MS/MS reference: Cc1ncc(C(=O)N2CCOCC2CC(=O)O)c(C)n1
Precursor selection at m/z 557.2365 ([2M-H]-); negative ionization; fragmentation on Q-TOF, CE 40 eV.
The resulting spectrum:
**high** 234.124 [C12H16N3O2-]; 278.115 [C13H16N3O4-]
**mid** 176.082 [C9H10N3O-]
**low** 107.061 [C6H7N2-]
CCS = 220.6
